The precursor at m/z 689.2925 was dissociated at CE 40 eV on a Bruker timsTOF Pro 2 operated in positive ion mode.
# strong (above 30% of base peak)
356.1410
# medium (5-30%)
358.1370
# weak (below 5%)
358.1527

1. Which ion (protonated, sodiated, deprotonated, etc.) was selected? [2M+Na]+
2. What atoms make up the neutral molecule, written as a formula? C17H23N3O2S
3. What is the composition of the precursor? C34H46N6NaO4S2+
